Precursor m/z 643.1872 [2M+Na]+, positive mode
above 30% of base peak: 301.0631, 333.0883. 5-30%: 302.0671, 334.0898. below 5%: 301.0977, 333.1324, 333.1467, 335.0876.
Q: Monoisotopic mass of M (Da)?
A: 310.0987
Q: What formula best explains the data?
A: C14H18N2O4S
Q: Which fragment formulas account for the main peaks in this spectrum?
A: 333.0883 C14H18N2NaO4S+
Q: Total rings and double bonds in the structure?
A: 7
Q: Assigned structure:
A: CCC(NC(=O)c1ncoc1-c1cccs1)C(OC)OC
Q: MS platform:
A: Bruker timsTOF Pro 2
Q: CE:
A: 60 eV
Q: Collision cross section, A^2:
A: 232.3
